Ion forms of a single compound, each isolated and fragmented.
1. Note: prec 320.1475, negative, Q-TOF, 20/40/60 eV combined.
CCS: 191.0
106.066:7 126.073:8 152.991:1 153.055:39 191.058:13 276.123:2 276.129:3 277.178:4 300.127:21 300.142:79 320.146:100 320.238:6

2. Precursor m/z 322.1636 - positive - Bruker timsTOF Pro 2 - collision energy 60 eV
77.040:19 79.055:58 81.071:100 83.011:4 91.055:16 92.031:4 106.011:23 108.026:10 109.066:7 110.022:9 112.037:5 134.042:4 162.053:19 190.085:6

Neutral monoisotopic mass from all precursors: 321.1548 from 320.1475 as [M-H]-; 321.1563 from 322.1636 as [M+H]+.
Q: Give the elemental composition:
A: C15H22F3NO3
Q: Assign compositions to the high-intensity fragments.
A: from the [M-H]- precursor, 300.142 C15H20F2NO3-, 153.055 C8H9O3-, 126.073 C7H9FN-, 106.066 C7H8N-
Q: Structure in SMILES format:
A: O=C(O)C1CCC(C(=O)N(CC2CCC2)CC(F)(F)F)CC1
Q: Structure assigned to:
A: (1r,4r)-4-[(cyclobutylmethyl)(2,2,2-trifluoroethyl)carbamoyl]cyclohexane-1-carboxylic acid
